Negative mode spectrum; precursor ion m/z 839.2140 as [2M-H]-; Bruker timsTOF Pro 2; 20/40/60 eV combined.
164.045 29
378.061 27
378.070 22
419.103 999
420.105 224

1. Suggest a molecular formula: C18H20N4O6S
2. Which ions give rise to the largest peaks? 419.103 C18H19N4O6S-
3. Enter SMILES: O=C(c1ccc(=O)[nH]n1)N1CCN(S(=O)(=O)c2ccc3c(c2)OCCCO3)CC1
4. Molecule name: 6-[4-(3,4-dihydro-2H-1,5-benzodioxepine-7-sulfonyl)piperazine-1-carbonyl]-2,3-dihydropyridazin-3-one
